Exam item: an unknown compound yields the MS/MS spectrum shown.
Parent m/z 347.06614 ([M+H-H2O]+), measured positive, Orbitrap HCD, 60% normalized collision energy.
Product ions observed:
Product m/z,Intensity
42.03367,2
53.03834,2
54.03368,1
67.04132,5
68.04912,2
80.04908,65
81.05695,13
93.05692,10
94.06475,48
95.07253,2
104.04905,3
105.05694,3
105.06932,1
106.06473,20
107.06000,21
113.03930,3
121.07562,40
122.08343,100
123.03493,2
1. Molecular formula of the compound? C14H15F3N2O4S
2. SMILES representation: Cn1cccc1C(O)CNS(=O)(=O)c1ccc(OC(F)(F)F)cc1
